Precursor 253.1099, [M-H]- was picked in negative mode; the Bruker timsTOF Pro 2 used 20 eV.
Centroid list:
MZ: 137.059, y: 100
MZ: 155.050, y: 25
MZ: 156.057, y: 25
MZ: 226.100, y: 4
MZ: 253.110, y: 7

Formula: C14H14N4O
Smiles: N#Cc1ccc(CNc2nnc(CC3CC3)o2)cc1
